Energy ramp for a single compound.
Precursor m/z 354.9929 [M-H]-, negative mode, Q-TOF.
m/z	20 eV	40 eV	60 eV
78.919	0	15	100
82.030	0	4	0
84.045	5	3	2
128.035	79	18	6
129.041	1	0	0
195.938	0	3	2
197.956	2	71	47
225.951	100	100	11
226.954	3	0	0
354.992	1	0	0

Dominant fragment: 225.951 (C8H5BrNO2-) at low energy, 78.919 (Br-) at high energy.
- Formula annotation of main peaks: 225.951 C8H5BrNO2-, 197.956 C7H5BrNO-, 128.035 C5H6NO3-, 78.919 Br-
- Neutral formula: C13H13BrN2O5
- Give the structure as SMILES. O=C(O)CNC(=O)CCN1C(=O)COc2cc(Br)ccc21
- Any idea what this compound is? 2-[3-(7-bromo-3-oxo-3,4-dihydro-2H-1,4-benzoxazin-4-yl)propanamido]acetic acid
